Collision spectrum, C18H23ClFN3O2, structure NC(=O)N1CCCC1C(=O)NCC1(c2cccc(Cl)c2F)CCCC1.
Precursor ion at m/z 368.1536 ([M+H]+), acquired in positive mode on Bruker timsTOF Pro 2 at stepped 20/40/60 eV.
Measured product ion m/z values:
# m/e | rel_int (%) | Annotation
70.0658 | 13.6 | C4H8N+
113.0715 | 20.4 | C5H9N2O+
141.0666 | 20.9 | C6H9N2O2+
143.0065 | 32.3 | C7H5ClF+
228.0959 | 8.2 | C12H16ClFN+
325.1482 | 100.0 | C17H23ClFN2O+
351.1282 | 32.0 | C18H21ClFN2O2+
368.1543 | 10.8 | C18H24ClFN3O2+
CCS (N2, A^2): 180.2
